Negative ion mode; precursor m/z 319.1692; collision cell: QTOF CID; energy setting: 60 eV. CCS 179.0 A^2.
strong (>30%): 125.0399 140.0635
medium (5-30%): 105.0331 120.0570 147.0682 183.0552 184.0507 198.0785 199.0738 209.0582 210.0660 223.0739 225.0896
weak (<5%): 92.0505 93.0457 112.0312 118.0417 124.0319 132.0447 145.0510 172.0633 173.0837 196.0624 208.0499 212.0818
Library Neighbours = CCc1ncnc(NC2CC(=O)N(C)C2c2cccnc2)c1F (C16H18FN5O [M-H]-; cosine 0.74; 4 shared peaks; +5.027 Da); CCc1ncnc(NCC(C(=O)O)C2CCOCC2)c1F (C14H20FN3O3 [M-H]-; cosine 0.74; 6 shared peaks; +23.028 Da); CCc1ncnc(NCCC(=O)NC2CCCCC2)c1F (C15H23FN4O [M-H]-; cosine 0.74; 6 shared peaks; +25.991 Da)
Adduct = [M-H]-
Neutral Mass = 320.1761
Formula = C15H21FN6O
Precursor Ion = C15H20FN6O-
Fragments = 225.0896 C11H9N6-; 223.0739 C11H7N6-; 199.0738 C9H7N6-; 140.0635 C6H7FN3-; 120.0570 C6H6N3-
Rdbe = 8
Smiles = CCc1ncnc(N2CCCCC2c2nc(COC)n[nH]2)c1F
